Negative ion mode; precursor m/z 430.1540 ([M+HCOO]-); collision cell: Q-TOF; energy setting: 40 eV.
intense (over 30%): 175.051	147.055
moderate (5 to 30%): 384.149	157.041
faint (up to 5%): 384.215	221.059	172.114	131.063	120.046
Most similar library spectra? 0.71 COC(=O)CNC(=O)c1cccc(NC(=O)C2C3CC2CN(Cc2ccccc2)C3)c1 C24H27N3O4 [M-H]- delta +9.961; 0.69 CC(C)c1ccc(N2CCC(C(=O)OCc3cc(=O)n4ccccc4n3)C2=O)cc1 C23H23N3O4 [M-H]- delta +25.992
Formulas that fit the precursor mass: C21H24ClN3O2 (+0.2 ppm), C16H29F2NO3S2 (+0.3 ppm), C14H26F3N5S2 (-6.2 ppm); 83 CHNOPSFCl formulas within 10 ppm
Q: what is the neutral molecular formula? C21H24ClN3O2
Which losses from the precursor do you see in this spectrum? CH2O2 (formic acid from the adduct) to 384.149
Proposed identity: N-[(3-carbamoylphenyl)methyl]-4-(4-chlorophenyl)-4-methylpiperidine-1-carboxamide
Elucidated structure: CC1(c2ccc(Cl)cc2)CCN(C(=O)NCc2cccc(C(N)=O)c2)CC1
